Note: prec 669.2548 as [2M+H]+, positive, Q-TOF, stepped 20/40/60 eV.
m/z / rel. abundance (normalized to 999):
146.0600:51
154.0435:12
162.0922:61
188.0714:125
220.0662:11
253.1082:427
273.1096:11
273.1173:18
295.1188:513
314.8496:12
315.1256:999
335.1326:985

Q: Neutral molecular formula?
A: C16H16F2N4O2
Q: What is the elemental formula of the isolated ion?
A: C32H33F4N8O4+
Q: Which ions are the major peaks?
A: 315.1256 C16H16FN4O2+; 295.1188 C16H15N4O2+; 253.1082 C14H13N4O+
Q: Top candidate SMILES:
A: CC(=O)N1CCc2cc(C(=O)Nc3c(C(F)F)n[nH]c3C)ccc21
